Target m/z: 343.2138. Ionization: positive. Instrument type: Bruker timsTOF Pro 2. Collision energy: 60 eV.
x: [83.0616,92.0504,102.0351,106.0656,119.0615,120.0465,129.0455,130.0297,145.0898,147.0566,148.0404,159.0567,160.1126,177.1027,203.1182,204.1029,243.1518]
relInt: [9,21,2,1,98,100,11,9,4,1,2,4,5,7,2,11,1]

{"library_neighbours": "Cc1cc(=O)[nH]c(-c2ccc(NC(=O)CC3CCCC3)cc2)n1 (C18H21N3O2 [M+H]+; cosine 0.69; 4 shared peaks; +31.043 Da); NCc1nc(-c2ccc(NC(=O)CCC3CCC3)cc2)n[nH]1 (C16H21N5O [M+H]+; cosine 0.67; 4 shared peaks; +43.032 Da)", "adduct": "[M+H]+", "candidate_formulas": "C10H28FN8O2P (+2.4 ppm), C19H26N4O2 (+2.8 ppm), C16H30N4O2S (-7.1 ppm); 33 CHNOPSFCl formulas within 10 ppm", "formula": "C19H26N4O2", "fragments": "120.0465 C7H6NO+, 119.0615 C7H7N2+, 92.0504 C6H6N+", "rdbe": "9", "groups": "amide, benzene ring, imidazole", "smiles": "Cc1nccn1CCCNC(=O)c1ccccc1NC(=O)C(C)(C)C"}
